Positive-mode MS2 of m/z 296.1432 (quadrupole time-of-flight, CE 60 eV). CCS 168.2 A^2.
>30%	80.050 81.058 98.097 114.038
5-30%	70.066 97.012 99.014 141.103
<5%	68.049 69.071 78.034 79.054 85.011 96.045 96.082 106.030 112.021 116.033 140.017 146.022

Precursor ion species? [M+H]+. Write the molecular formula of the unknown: C14H21N3O2S. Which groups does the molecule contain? amide, urea, piperidine, thiophene. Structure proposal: CC(=O)N1CCC(CNC(=O)Nc2ccc(C)s2)CC1.
